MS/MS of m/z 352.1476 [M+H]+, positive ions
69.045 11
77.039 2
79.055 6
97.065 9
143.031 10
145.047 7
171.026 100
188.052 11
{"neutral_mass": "351.1394", "candidate_formulas": "C17H19F2N3O3 (+2.5 ppm), C15H16F3N7 (-4.6 ppm), C11H22ClN7O4 (-5.3 ppm), C10H22FN9S2 (-5.8 ppm); 63 CHNOPSFCl formulas within 10 ppm", "formula": "C17H19F2N3O3", "precursor_ion": "C17H20F2N3O3+", "smiles": "COc1cc(C(=O)NC2CC(Cn3ccnc3)CC2O)cc(F)c1F", "instrument": "Bruker timsTOF Pro 2", "collision_energy": "40 eV", "ccs": "187.9"}
